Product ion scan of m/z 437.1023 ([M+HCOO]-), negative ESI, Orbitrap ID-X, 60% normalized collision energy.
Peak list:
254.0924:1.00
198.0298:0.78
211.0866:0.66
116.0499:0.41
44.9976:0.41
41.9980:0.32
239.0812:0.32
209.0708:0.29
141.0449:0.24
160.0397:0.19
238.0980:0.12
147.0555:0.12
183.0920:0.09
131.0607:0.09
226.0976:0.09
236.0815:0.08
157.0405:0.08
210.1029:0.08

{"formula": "C21H17ClN4O2", "groups": "amide, benzene ring, indole, pyrrolidine, aryl chloride", "smiles": "O=C(c1cccc2[nH]ccc12)N1CCCC1c1nc(-c2cccc(Cl)c2)no1", "name": "4-{2-[3-(3-CHLOROPHENYL)-1,2,4-OXADIAZOL-5-YL]PYRROLIDINE-1-CARBONYL}-1H-INDOLE"}
